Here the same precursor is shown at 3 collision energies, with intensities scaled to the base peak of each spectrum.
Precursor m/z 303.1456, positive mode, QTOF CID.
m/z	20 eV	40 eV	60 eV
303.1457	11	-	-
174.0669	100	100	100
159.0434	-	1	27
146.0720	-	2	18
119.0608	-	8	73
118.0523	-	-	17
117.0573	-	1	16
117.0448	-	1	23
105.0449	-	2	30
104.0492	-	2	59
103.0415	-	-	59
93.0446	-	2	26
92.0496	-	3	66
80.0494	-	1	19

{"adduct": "[M+H]+", "fragments": "174.0669 C9H8N3O+, 146.0720 C8H8N3+, 117.0448 C7H5N2+, 104.0492 C7H6N+, 103.0415 C7H5N+, 93.0446 C5H5N2+, 92.0496 C6H6N+, 80.0494 C5H6N+", "formula": "C15H18N4O3", "smiles": "Cn1ncc(C(=O)NC2CCC(C(=O)O)C2)c1-n1cccc1", "name": "3-[1-methyl-5-(1H-pyrrol-1-yl)-1H-pyrazole-4-amido]cyclopentane-1-carboxylic acid"}
